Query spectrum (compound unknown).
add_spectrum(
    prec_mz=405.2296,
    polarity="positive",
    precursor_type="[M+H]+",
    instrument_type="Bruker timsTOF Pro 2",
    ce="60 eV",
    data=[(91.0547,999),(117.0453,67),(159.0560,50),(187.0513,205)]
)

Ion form [M+H]+; neutral M computed as 405.2296 - 1.0073 = 404.2223.
Mass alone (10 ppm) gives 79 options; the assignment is C24H28N4O2, error +2.7 ppm, RDBE 13.
Product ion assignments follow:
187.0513 C10H7N2O2+, loss of C14H22N2
159.0560 C9H7N2O+, loss of C15H22N2O
117.0453 C7H5N2+, loss of C17H24N2O2
91.0547 C7H7+, loss of C17H22N4O2; benzyl/tropylium
Fragment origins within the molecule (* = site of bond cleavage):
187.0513 *C(=O)c1cccc(-c2noc(C)n2)c1
159.0560 *c1cccc(-c2noc(C)n2)c1
91.0547 *Cc1ccccc1
Hit: N-[2-(1-benzyl-5-methylpyrrolidin-3-yl)ethyl]-3-(5-methyl-1,2,4-oxadiazol-3-yl)benzamide, C24H28N4O2, c1ccc(-c2noc(C)n2)cc1C(=O)NCCC1CC(C)N(Cc2ccccc2)C1
